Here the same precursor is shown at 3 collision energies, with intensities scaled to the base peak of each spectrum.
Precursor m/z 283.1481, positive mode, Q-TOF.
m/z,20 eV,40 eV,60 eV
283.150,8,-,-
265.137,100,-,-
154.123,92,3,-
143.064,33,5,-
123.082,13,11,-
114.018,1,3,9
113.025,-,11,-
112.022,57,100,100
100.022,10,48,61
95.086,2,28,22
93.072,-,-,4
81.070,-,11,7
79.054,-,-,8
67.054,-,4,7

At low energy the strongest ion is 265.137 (C14H21N2OS+), but at high energy 112.022 (C5H6NS+) outgrows it.
ADDUCT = [M+H]+
FORMULA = C14H22N2O2S
SMILES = CN(CCc1nccs1)C(=O)CC1(O)CCCCC1
